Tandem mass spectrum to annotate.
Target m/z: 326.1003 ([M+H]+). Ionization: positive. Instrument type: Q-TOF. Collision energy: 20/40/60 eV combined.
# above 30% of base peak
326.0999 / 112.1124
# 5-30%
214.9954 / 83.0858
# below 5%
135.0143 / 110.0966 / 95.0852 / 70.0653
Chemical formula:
C14H19N3O2S2
Best-matching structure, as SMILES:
CC1(C)CNCCC1NS(=O)(=O)c1cnc2ccsc2c1
What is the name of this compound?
N-(3,3-dimethylpiperidin-4-yl)thieno[3,2-b]pyridine-6-sulfonamide
